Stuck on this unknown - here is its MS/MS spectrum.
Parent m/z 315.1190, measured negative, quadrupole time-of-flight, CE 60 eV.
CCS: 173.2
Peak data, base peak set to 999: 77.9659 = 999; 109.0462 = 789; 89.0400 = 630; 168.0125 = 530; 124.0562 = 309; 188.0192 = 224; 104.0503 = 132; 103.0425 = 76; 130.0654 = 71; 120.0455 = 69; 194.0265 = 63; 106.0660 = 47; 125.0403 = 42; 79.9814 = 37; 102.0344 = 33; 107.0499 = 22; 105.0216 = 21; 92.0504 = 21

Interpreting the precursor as [M-H]- gives M = 315.1190 + 1.0073, i.e. 316.1263 Da.
Even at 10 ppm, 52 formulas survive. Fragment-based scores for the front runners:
C14H19ClF2N4 -1.1 ppm, 78%
C14H21FN2O3S +1.8 ppm, 100%
C17H20N2O2S +5.5 ppm, 81%
Peak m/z 109.0462 is consistent with C7H6F-, a subformula of C14H21FN2O3S but not of C17H20N2O2S.
Note: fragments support C14H21FN2O3S best. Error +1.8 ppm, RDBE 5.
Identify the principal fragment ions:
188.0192 C7H7FNO2S-, loss of C7H13NO
168.0125 C7H6NO2S-, loss of C7H14FNO
109.0462 C7H6F-, loss of C7H14N2O3S
89.0400 C7H5-, loss of C7H15FN2O3S
79.9814 H2NO2S-, loss of C14H18FNO
77.9659 NO2S-, loss of C14H20FNO
So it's Fc1cc(C)ccc1S(=O)(=O)NC(C)C(=O)NC(C)CC, which fits C14H21FN2O3S.
